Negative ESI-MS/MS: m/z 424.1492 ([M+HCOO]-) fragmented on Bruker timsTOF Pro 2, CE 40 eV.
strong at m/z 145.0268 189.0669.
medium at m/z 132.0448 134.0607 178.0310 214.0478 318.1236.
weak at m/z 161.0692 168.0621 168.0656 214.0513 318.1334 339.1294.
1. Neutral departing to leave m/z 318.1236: C3H6O4
2. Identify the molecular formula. C19H20F3N3O2
3. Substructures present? amide; urea; benzene ring; trifluoromethyl
4. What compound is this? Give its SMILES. CNC(=O)c1ccc(CNC(=O)NC(C)c2ccc(C(F)(F)F)cc2)cc1
